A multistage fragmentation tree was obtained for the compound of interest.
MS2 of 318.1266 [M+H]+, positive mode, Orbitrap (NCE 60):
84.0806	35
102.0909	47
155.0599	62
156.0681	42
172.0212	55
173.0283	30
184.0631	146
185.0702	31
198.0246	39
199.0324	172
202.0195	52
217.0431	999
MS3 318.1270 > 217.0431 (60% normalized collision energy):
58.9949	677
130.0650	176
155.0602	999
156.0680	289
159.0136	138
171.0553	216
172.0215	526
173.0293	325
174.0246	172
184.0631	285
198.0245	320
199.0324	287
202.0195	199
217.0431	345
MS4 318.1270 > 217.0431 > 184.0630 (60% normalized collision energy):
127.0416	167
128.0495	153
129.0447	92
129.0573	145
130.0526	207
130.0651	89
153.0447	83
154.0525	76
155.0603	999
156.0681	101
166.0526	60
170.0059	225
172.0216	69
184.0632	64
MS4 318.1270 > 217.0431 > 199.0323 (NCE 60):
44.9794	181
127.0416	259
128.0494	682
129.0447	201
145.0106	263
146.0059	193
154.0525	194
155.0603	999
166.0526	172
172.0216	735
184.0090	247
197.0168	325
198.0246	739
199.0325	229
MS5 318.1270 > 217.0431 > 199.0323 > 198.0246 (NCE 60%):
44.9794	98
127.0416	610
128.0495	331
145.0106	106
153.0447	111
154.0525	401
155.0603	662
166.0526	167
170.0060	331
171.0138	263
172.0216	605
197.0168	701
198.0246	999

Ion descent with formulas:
C16H20N3O2S+ -(C5H11NO)-> C11H9N2OS+ -(HS)-> C11H8N2O+
C16H20N3O2S+ -(C5H11NO)-> C11H9N2OS+ -(H2O)-> C11H7N2S+ -(H)-> C11H6N2S+
Which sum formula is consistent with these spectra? C16H19N3O2S. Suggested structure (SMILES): c1cnc(-c2ccc(C)s2)c(NC(=O)N2CCCC2CO)c1.
